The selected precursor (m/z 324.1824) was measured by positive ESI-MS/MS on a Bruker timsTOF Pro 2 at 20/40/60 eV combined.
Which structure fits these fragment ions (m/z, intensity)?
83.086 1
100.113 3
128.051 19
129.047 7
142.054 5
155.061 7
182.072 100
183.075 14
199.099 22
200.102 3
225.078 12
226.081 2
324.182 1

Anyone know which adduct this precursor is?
[M+H]+
Assigned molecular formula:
C18H21N5O
Which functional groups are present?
nitrile; urea; benzene ring; imidazole
SMILES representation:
N#Cc1cccc(-c2c[nH]c(CNC(=O)NC3CCCCC3)n2)c1
Any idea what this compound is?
3-{[4-(3-cyanophenyl)-1H-imidazol-2-yl]methyl}-1-cyclohexylurea
